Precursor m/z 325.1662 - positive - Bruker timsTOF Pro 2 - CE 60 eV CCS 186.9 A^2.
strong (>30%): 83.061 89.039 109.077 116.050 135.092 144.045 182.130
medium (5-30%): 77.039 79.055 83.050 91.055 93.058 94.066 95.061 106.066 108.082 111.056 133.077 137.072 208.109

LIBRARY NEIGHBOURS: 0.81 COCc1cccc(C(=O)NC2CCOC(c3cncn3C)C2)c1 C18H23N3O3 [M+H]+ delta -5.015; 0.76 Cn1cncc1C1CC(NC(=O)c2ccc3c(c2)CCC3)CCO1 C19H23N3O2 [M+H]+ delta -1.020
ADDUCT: [M+H]+
NEUTRAL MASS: 324.1586
CANDIDATE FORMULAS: C18H20N4O2 (+0.9 ppm), C10H21F5N4O2 (+1.4 ppm), C11H25FN6S2 (+7.1 ppm), C16H19F3N4 (+8.5 ppm), C18H25FO2S (+9.2 ppm); 34 CHNOPSFCl formulas within 10 ppm
FORMULA: C18H20N4O2
FRAGMENTS: 182.130 C9H16N3O+, 144.045 C9H6NO+, 116.050 C8H6N+, 109.077 C6H9N2+, 83.061 C4H7N2+
SMILES: Cn1cncc1C1CC(NC(=O)c2cc3ccccc3[nH]2)CCO1
